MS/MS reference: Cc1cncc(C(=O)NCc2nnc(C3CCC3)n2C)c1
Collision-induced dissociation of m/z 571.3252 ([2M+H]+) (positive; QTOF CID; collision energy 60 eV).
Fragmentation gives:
>30%: 122.072 / 150.103 / 258.134
5-30%: 120.047 / 138.105 / 149.072 / 257.141
